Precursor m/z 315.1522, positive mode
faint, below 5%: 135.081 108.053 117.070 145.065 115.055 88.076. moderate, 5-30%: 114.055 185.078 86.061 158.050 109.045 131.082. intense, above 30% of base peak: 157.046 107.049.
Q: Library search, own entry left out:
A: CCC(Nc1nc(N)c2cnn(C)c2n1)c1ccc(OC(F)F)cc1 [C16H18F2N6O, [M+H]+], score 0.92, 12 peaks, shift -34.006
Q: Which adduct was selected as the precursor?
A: [M+H]+
Q: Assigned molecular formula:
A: C15H20F2N2O3
Q: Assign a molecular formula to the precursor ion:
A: C15H21F2N2O3+
Q: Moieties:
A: urea; benzene ring
Q: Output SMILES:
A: CCC(NC(=O)N1CCCCO1)c1ccc(OC(F)F)cc1
Q: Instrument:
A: Bruker timsTOF Pro 2
Q: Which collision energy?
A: 40 eV
Q: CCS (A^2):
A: 172.4
